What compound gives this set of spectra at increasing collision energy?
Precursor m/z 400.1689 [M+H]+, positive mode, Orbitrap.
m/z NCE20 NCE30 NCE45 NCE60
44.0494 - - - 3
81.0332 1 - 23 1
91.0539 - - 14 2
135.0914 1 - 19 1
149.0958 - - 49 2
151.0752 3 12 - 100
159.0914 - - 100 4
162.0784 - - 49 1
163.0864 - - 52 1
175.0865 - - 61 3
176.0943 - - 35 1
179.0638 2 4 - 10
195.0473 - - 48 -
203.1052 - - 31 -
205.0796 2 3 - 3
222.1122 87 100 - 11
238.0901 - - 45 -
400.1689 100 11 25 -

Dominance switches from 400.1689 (C21H26N3O3S+) to 151.0752 (C9H11O2+) across the collision energy range.
Question: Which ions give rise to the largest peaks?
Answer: 222.1122 C12H16NO3+, 163.0864 C9H11N2O+, 162.0784 C9H10N2O+, 151.0752 C9H11O2+, 91.0539 C7H7+
Question: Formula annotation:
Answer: C21H25N3O3S
Question: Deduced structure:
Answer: COc1ccc(CC(=O)NCCn2nc(C)c(-c3ccsc3)c2C)cc1OC
